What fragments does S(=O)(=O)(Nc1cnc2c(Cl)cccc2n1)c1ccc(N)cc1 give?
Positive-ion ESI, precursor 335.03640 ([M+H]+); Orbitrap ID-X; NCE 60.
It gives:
INTENSE, > 30 %: 108.04421 92.04926 [C6H6N+] 65.03841. MODERATE, 5–30 %: 180.03253 [C8H7ClN3+] 156.01138 [C6H6NO2S+] 152.01355 110.05988 80.04927. FAINT, ≤ 5 %: 179.02480 151.00568 68.04927.
